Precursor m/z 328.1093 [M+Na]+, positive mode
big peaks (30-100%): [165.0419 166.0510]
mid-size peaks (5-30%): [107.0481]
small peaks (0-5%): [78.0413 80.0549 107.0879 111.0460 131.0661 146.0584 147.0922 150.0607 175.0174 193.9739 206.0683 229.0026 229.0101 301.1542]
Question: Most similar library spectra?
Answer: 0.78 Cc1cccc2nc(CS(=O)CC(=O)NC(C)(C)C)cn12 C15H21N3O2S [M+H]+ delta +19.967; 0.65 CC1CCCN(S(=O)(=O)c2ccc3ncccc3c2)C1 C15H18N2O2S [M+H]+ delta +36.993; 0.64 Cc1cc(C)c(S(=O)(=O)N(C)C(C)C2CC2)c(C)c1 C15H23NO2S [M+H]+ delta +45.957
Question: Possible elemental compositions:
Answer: C15H19N3O2S (+0.9 ppm), C12H20FN3O3S (-2.8 ppm), C8H16FN9OS (+6.0 ppm), C7H18ClF2N7O2 (+7.3 ppm); 39 CHNOPSFCl formulas within 10 ppm
Question: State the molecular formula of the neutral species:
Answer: C15H19N3O2S
Question: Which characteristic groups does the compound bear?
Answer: aniline nitrogen; sulfonamide; benzene ring; pyridine
Question: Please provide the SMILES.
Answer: O=S(=O)(Nc1cccc2cccnc12)N1CCCCCC1
Question: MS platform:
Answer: Bruker timsTOF Pro 2
Question: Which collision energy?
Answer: 40 eV
Question: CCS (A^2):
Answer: 173.9
